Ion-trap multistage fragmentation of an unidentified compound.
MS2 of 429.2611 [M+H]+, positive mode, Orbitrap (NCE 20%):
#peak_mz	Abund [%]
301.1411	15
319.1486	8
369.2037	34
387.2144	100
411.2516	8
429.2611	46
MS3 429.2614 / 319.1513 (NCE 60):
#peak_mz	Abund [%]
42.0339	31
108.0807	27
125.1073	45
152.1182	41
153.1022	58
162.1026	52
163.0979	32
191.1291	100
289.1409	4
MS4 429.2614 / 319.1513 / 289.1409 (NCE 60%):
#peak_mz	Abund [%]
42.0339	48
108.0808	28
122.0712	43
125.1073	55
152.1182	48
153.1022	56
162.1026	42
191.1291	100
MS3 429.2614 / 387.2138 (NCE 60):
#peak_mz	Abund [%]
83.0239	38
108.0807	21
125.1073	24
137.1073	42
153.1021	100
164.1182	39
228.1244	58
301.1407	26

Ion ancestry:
C22H33N6O3+, minus C3H6 gives C19H27N6O3+
Q: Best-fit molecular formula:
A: C22H32N6O3
Q: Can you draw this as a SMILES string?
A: CCc1cc(CC)n(-c2nc3c(c(=O)n(CC(=O)C(C)(C)C)c(=O)n3C)n2C(C)C)n1
